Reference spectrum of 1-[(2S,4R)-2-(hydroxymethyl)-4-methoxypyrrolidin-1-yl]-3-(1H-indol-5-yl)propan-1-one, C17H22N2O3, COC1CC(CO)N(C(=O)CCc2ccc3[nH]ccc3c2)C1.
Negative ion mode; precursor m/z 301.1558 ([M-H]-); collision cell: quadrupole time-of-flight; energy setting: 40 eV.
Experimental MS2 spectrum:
269.1305 68
239.1189 562
188.0725 999
170.0606 166
142.0651 211
129.0565 134
116.0527 37
110.0602 403
108.0454 27
106.0282 28
98.0613 39
83.0487 71
80.0523 90
68.0506 193
